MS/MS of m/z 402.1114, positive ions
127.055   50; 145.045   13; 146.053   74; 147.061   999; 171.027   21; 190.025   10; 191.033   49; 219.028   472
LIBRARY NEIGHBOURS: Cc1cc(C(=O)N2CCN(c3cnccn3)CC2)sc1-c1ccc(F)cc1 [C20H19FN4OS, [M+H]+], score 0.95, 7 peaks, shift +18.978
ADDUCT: [M+H]+
NEUTRAL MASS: 401.1032
FORMULA: C20H20FN3OS2
FRAGMENTS: 219.028 C12H8FOS+; 191.033 C11H8FS+
GROUPS: amide; benzene ring; piperazine; thiophene; thiazole; aryl fluoride
SMILES: Cc1csc(N2CCN(C(=O)c3cc(C)c(-c4ccc(F)cc4)s3)CC2)n1
INSTRUMENT: Bruker timsTOF Pro 2
COLLISION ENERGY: 60 eV
CCS: 196.2
